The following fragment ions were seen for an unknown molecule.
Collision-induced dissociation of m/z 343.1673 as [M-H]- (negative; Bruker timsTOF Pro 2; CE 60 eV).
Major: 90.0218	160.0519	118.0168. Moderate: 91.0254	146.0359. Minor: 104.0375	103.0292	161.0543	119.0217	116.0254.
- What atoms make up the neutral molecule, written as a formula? C17H21FN6O
- SMILES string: CN(CC1CC(F)CN1Cc1nccn1C)C(=O)c1c[nH]c(C#N)c1
